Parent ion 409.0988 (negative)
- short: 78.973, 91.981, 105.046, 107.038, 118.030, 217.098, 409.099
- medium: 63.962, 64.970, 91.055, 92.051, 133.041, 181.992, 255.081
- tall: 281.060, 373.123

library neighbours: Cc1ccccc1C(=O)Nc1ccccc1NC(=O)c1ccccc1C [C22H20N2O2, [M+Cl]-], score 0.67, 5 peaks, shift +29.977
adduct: [M+Cl]-
candidate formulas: C13H23N6O3PS (+1.1 ppm), C12H16F6N6O (+1.1 ppm), C19H22N2O4S (-1.7 ppm), C21H23ClO4 (+2.4 ppm); 61 CHNOPSFCl formulas within 5 ppm
formula: C19H22N2O4S
smiles: O=C(Cc1ccccc1)Nc1ccc(S(=O)(=O)NCC2CCCO2)cc1
instrument: Orbitrap ID-X, MSn scans merged into one pseudo-MS2
collision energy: stepped or merged NCE 15/20/40/60
